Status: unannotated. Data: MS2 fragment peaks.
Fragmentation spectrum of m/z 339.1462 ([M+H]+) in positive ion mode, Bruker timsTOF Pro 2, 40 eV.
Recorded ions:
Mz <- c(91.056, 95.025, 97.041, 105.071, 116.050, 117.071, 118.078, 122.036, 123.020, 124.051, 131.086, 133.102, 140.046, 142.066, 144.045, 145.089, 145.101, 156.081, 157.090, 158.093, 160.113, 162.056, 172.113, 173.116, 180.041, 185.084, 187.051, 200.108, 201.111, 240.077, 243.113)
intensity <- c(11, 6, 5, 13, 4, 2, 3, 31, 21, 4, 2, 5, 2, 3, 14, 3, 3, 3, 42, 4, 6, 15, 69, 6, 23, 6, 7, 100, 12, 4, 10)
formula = C18H18N4O3
smiles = CC(C)(C)c1ccc(-c2cc(NC(=O)c3ccc(=O)[nH]n3)on2)cc1
